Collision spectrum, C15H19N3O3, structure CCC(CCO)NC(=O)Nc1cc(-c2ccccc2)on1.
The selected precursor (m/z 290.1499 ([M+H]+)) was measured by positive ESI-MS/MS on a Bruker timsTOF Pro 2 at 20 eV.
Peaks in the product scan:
104.1078 51
106.0664 4
161.0716 92
187.0508 100
204.0774 36
244.1090 5
272.1398 9
290.1507 5
